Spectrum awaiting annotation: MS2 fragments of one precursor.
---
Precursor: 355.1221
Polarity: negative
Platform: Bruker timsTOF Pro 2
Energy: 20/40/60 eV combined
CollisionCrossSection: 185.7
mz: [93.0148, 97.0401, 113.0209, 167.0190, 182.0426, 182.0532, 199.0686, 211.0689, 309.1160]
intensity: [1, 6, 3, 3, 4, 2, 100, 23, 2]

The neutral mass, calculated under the [M+HCOO]- assumption, is 355.1221 - 44.9982 = 310.1239 Da.
formula_candidates=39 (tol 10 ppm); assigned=C14H16F2N4O2; error=-0.8 ppm; rdbe=8
Fragment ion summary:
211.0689 C10H9F2N2O-, loss of C5H8N2O3
199.0686 C9H9F2N2O-, loss of C6H8N2O3
182.0426 C9H6F2NO-, loss of C6H11N3O3
97.0401 C4H5N2O-, loss of C11H12F2N2O3
The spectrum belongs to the C14H16F2N4O2 compound Cc1noc(CCNC(=O)NC(C)c2ccc(F)c(F)c2)n1.
